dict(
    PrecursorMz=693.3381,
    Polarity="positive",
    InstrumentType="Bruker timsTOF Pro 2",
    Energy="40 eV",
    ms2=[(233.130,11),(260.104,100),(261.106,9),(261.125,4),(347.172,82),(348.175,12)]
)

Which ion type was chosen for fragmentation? [2M+H]+. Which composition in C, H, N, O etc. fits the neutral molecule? C17H22N4O4. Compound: 1-(2-{[2-methyl-5-(morpholine-4-carbonyl)phenyl]amino}acetyl)imidazolidin-2-one. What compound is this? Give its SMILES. c1c(C(=O)N2CCOCC2)ccc(C)c1NCC(=O)N1CCNC1=O.
